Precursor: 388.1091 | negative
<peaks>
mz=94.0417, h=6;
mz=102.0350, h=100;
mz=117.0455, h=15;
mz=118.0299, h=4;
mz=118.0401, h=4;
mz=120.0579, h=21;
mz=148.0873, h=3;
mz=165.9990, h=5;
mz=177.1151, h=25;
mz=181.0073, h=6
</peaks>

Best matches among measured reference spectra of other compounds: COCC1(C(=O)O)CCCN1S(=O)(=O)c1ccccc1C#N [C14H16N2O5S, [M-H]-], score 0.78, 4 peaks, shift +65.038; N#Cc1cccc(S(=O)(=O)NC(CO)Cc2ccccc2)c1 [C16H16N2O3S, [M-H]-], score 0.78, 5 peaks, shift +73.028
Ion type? [M+HCOO]-
Candidate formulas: C16H17N5O2S (+1.8 ppm), C15H22ClN3O2S (-3.6 ppm), C10H19F2N5O4S (-4.9 ppm), C23H18ClN (-5.5 ppm); 71 CHNOPSFCl formulas within 10 ppm
Which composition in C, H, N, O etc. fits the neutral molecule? C16H17N5O2S
Neutral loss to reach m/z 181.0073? C10H13N3O2
What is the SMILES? N#Cc1ccccc1S(=O)(=O)N1CCC(Nc2cccnn2)CC1
Proposed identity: 2-({4-[(pyridazin-3-yl)amino]piperidin-1-yl}sulfonyl)benzonitrile
Instrument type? Bruker timsTOF Pro 2
Collision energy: 60 eV
Collision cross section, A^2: 186.3
